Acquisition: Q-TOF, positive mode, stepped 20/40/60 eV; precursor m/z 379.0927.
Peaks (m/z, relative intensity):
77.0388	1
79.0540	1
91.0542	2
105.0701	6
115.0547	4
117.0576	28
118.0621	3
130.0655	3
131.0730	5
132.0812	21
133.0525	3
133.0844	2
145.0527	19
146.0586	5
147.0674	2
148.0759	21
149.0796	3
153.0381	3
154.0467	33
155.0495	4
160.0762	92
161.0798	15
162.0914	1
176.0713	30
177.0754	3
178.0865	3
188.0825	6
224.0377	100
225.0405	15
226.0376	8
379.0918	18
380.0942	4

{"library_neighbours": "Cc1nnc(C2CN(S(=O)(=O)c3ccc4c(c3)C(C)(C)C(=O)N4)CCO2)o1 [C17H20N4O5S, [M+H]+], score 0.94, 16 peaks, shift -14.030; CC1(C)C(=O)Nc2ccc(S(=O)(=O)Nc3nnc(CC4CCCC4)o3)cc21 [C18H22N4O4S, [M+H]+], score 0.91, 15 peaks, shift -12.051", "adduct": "[M+H]+", "candidate_formulas": "C18H16F2N2O3S (+1.2 ppm), C14H15FN8S2 (+2.4 ppm), C16H13F3N6S (-5.4 ppm), C16H20ClFO7 (-7.2 ppm), C13H14ClF3N6O2 (+9.4 ppm); 164 CHNOPSFCl formulas within 10 ppm", "formula": "C18H16F2N2O3S", "smiles": "CC1(C)C(=O)Nc2ccc(S(=O)(=O)N3Cc4cc(F)c(F)cc4C3)cc21", "name": "5-[(5,6-difluoro-2,3-dihydro-1H-isoindol-2-yl)sulfonyl]-3,3-dimethyl-2,3-dihydro-1H-indol-2-one"}
